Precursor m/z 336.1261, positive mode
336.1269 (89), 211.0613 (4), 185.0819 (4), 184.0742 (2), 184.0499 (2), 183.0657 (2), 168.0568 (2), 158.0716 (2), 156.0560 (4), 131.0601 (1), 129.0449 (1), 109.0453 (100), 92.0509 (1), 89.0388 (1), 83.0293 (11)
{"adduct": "[M+H]+", "neutral_mass": "335.1182", "formula": "C18H14FN5O", "fragments": "211.0613 C11H7N4O+, 185.0819 C10H9N4+, 156.0560 C9H6N3+, 109.0453 C7H6F+", "name": "4-(5-amino-4-cyano-1H-pyrazol-1-yl)-N-[(4-fluorophenyl)methyl]benzamide", "smiles": "c1nn(-c2ccc(C(=O)NCc3ccc(F)cc3)cc2)c(N)c1C#N", "instrument": "Bruker timsTOF Pro 2", "collision_energy": "stepped 20/40/60 eV", "ccs": "195.9"}
